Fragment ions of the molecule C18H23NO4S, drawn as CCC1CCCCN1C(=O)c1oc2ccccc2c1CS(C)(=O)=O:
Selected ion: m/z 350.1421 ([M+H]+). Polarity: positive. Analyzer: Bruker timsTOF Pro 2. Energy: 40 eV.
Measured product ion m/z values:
| mass/charge | Abundance | Annotation |
| :-: | :-: | :-: |
| 159.045 | 100 | C10H7O2+ |
| 131.050 | 92 | C9H7O+ |
| 270.150 | 57 | C17H20NO2+ |
| 186.056 | 27 | C11H8NO2+ |
| 174.056 | 8 | C10H8NO2+ |
| 175.040 | 5 |  |
| 110.098 | 4 | C7H12N+ |
| 103.055 | 4 | C8H7+ |
| 242.155 | 3 | C16H20NO+ |
| 95.086 | 2 | C7H11+ |
| 211.076 | 2 | C14H11O2+ |
CCS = 180.6
